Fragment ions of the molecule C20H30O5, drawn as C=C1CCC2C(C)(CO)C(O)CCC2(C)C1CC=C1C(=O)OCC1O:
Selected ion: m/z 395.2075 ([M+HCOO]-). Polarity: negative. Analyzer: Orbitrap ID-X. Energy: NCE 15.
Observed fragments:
[m/z 44.9977 (I=1.00)  m/z 287.2005 (I=0.28)  m/z 331.1898 (I=0.96)  m/z 349.2002 (I=0.19)  m/z 395.2061 (I=0.25)]
